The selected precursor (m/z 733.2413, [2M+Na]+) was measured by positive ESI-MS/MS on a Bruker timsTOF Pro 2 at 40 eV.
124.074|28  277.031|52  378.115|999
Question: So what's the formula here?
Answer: C15H16F3N5O2
